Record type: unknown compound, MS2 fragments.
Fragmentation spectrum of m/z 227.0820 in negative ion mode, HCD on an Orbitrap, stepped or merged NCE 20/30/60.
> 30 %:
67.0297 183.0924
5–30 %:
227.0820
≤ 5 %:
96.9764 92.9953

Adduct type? [M-H]-
Molecular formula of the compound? C13H12N2O2
Output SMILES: O=C(O)C=Cc1ccc(Cn2ccnc2)cc1
State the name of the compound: ozagrel
